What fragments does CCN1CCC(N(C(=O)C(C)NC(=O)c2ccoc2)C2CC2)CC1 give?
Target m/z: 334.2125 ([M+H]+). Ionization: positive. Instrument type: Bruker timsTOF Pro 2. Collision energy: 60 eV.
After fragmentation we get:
mz,intensity,formula
112.1129,39,C7H14N+
110.0970,2,C7H12N+
95.0136,100,C5H3O2+
84.0816,17,C5H10N+
82.0658,3,C5H8N+
Collision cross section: 174.9
